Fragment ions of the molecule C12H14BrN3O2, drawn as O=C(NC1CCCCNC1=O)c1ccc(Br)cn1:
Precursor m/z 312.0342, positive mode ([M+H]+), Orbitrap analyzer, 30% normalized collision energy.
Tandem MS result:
BEGIN PEAKS
mz=69.0696 abundance=3 assignment=C5H9+;
mz=84.0804 abundance=100 assignment=C5H10N+;
mz=112.0754 abundance=5 assignment=C6H10NO+;
mz=182.9550 abundance=4 assignment=C6H4BrN2+;
mz=200.9657 abundance=2 assignment=C6H6BrN2O+;
mz=201.9496 abundance=2;
mz=266.0288 abundance=7 assignment=C11H13BrN3+;
mz=267.0128 abundance=3 assignment=C11H12BrN2O+;
mz=294.0240 abundance=7 assignment=C12H13BrN3O+;
mz=312.0345 abundance=3 assignment=C12H15BrN3O2+
END PEAKS
